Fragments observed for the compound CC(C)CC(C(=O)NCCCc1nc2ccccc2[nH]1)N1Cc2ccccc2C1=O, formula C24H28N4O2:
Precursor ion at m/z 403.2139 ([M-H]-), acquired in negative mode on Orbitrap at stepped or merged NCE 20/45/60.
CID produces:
41.9979:113[CNO-] 130.0526:46[C8H6N2-] 132.0444:42[C8H6NO-] 157.0759:62[C10H9N2-] 174.1022:999[C10H12N3-] 403.2115:503[C24H27N4O2-]
